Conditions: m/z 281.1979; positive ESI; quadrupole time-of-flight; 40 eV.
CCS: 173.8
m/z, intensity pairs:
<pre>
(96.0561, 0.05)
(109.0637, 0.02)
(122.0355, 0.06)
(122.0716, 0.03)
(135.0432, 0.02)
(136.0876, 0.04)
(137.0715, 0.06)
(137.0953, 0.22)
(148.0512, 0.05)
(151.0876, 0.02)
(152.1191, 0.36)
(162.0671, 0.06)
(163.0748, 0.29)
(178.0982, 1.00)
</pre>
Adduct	[M+H]+
Formula	C14H24N4O2
Precursor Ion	C14H25N4O2+
Fragments	178.0982 C9H12N3O+, 162.0671 C8H8N3O+, 152.1191 C8H14N3+, 136.0876 C7H10N3+, 122.0355 C5H4N3O+, 96.0561 C4H6N3+
Smiles	CC(C)(C)c1ncc(NC(=O)NC(CC)COC)cn1
